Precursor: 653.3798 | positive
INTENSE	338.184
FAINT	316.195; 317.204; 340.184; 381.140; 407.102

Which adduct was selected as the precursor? [2M+Na]+. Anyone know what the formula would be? C18H25N3O2. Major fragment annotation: 338.184 C18H25N3NaO2+. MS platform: Bruker timsTOF Pro 2. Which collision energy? 20/40/60 eV combined. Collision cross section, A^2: 260.4.
